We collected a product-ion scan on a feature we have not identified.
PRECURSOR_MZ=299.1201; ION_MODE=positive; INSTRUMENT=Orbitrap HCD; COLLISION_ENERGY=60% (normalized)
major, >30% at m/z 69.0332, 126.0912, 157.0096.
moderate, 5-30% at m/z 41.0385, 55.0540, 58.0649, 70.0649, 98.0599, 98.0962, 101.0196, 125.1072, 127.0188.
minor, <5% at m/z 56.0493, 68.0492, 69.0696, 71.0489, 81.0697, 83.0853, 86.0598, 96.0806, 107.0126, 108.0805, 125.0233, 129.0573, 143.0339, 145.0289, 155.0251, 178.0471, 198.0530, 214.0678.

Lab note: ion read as [M+H]+, so M = 299.1201 - 1.0073 = 298.1128 Da.
Accurate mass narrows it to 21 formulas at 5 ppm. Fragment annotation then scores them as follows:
C14H16F2N2O3 -0.3 ppm, 98%
C9H22N4O3S2 -1.7 ppm, 93%
C7H16F2N8OS -2.6 ppm, 77%
C9H17ClF2N6O +2.6 ppm, 96%
C8H17F2N6O2P +3.2 ppm, 77%
Candidate C14H16F2N2O3 preferred (-0.3 ppm, RDBE 7); candidates such as C9H17ClF2N6O achieve the same coverage only with more heteroatom kinds.
So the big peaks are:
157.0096 C7H3F2O2+, loss of C7H14N2O
126.0912 C7H12NO+, loss of C7H5F2NO2
98.0962 C6H12N+, loss of C8H5F2NO3
69.0332 C4H5O+, loss of C10H12F2N2O2
58.0649 C3H8N+, loss of C11H9F2NO3
Note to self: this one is N1(CC(C)NC(=O)c2c(F)ccc(O)c2F)CCCC1=O, C14H16F2N2O3.
